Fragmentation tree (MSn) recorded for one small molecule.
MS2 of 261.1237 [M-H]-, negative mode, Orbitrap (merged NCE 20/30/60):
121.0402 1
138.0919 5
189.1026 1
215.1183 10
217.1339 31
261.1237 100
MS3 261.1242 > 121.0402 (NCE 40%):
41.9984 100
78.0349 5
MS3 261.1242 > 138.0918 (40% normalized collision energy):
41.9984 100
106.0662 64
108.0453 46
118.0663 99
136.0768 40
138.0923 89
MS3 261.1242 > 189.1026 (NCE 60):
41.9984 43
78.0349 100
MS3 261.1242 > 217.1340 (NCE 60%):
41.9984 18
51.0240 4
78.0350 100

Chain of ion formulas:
C14H17N2O3- -(C8H12O2)-> C6H5N2O-
C14H17N2O3- -(C6H5NO2)-> C8H12NO-
C14H17N2O3- -(C3H4O2)-> C11H13N2O-
C14H17N2O3- -(CO2)-> C13H17N2O-
1. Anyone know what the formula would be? C14H18N2O3
2. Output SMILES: O=C(O)CCC1CCCN(C(=O)c2cccnc2)C1
